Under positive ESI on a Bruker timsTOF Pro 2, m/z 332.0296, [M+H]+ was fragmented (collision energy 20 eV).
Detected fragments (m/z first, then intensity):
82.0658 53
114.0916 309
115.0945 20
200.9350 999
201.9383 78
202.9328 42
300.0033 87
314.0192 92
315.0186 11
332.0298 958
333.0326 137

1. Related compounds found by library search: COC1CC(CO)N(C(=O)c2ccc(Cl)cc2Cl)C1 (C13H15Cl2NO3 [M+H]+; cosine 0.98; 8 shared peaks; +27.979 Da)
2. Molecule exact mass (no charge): 331.0219
3. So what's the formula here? C13H15BrFNO3
4. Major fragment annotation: 314.0192 C13H14BrFNO2+; 200.9350 C7H3BrFO+; 114.0916 C6H12NO+
5. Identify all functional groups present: amide; alcohol; methoxy; benzene ring; pyrrolidine; aryl fluoride; aryl bromide
6. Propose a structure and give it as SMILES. COC1CC(CO)N(C(=O)c2ccc(F)cc2Br)C1
